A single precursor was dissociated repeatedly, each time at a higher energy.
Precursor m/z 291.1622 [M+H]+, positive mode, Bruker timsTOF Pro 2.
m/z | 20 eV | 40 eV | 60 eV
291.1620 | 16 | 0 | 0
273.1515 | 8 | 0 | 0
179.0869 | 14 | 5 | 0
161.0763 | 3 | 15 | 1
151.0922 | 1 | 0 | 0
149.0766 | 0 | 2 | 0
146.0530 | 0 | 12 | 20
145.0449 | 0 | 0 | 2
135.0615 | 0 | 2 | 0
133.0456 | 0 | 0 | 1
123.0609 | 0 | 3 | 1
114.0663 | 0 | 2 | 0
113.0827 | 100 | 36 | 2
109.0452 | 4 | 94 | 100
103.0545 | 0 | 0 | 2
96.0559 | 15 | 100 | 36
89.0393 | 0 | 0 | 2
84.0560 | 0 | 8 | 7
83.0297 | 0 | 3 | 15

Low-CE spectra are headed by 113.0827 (C4H9N4+); high-CE spectra are headed by 109.0452 (C7H6F+).
Fragments	179.0869 C11H12FO+, 161.0763 C11H10F+, 146.0530 C10H7F+, 113.0827 C4H9N4+, 109.0452 C7H6F+, 96.0559 C4H6N3+
Formula	C15H19FN4O
Smiles	Cc1nc(CNC(=O)CC(C)Cc2cccc(F)c2)n[nH]1
